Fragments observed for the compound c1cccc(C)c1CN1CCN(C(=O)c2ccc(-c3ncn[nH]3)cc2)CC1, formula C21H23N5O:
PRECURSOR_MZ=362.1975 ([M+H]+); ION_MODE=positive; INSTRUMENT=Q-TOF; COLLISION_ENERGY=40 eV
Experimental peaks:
172.051,0.745|144.056,0.215
117.045,0.025|105.070,1.000
103.054,0.043|79.055,0.049
77.039,0.055
Collision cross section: 197.7
